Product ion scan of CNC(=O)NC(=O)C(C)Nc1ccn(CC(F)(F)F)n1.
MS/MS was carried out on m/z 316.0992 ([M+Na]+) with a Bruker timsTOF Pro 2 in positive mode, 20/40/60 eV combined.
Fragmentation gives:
| m/z | rel. int. | ion |
|---|---|---|
| 192.075 | 3 |  |
| 214.058 | 20 |  |
| 242.052 | 45 | C8H8F3N3NaO+ |
| 259.079 | 4 | C8H11F3N4NaO+ |
| 285.057 | 100 | C9H9F3N4NaO2+ |
| 285.090 | 6 |  |
| 316.099 | 17 | C10H14F3N5NaO2+ |
CCS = 245.2
